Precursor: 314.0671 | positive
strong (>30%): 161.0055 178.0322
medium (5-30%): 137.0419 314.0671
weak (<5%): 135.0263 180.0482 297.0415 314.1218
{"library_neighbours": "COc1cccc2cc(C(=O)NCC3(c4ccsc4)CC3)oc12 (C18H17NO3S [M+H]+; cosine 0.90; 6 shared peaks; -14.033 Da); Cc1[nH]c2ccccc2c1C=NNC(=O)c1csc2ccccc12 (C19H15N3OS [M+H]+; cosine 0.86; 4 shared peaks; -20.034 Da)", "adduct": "[M+H]+", "candidate_formulas": "C17H15NOS2 (+1.0 ppm), C10H12F4N3O2P (-1.6 ppm), C11H12ClF4N3O (-2.2 ppm); 30 CHNOPSFCl formulas within 5 ppm", "formula": "C17H15NOS2", "fragments": "178.0322 C9H8NOS+, 161.0055 C9H5OS+, 137.0419 C8H9S+", "rdbe": "11", "groups": "amide, benzene ring, thiophene", "smiles": "O=C(NCC1(c2ccsc2)CC1)c1cc2ccccc2s1", "instrument": "Orbitrap ID-X", "collision_energy": "NCE 15%"}
